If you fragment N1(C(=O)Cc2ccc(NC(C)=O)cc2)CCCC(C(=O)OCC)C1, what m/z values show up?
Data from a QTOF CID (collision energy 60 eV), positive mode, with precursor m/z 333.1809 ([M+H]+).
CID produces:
# MZ  Abund  Ion
77.040  0.05  C6H5+
79.055  0.03  C6H7+
84.082  0.20  C5H10N+
101.060  0.03  C5H9O2+
106.066  1.00  C7H8N+
112.076  0.04  C6H10NO+
CCS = 185.9
